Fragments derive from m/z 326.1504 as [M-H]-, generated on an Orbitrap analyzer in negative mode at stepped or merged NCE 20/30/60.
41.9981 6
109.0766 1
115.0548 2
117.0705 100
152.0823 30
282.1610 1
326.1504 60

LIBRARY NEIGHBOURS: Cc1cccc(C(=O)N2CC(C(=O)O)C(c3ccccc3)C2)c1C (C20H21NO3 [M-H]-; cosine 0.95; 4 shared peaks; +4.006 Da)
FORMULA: C18H21N3O3
GROUPS: carboxylic acid; amide; benzene ring; pyrrolidine; pyrazole
SMILES: CC(C)n1ccc(C(=O)N2CC(C(=O)O)C(c3ccccc3)C2)n1
